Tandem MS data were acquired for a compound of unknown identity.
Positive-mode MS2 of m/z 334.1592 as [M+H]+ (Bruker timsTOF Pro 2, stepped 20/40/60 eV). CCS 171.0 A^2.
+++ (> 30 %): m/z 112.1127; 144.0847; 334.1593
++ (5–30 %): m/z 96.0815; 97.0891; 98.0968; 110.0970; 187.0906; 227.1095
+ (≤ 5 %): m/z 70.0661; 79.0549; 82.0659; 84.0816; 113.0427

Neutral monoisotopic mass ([M+H]+): 334.1592 - 1.0073 = 333.1519 Da
48 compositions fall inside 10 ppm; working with C17H23N3O2S (+2.5 ppm; RDBE 8).
Major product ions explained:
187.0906 C8H15N2OS+, loss of C9H9NO
144.0847 C7H14NS+, loss of C10H10N2O2
112.1127 C7H14N+, loss of C10H10N2O2S
110.0970 C7H12N+, loss of C10H12N2O2S
97.0891 C6H11N+, loss of C11H13N2O2S
Bond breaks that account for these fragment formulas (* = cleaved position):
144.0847 *SCC1CCCN(C)C1
112.1127 *CC1CCCN(C)C1
110.0970 *CC1CCCN(C)C1
97.0891 *C1CCCN(C)C1
Compound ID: 1-methyl-3-[({5-[(3-methylphenoxy)methyl]-1,3,4-oxadiazol-2-yl}sulfanyl)methyl]piperidine; molecular formula C17H23N3O2S; SMILES Cc1cccc(OCc2nnc(SCC3CCCN(C)C3)o2)c1
